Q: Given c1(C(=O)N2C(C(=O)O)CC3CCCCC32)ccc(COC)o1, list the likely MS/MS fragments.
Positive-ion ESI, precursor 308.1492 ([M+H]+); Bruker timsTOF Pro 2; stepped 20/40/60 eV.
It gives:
- 81.035 | 191 C5H5O+
- 81.071 | 52 C6H9+
- 97.029 | 98 C5H5O2+
- 111.045 | 530 C6H7O2+
- 124.040 | 60 C6H6NO2+
- 124.113 | 501 C8H14N+
- 139.040 | 1000 C7H7O3+
- 232.134 | 187 C14H18NO2+
- 248.129 | 382 C14H18NO3+
- 262.144 | 658 C15H20NO3+
- 276.123 | 988 C15H18NO4+
- 308.150 | 153 C16H22NO5+
Ion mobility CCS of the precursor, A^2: 169.6
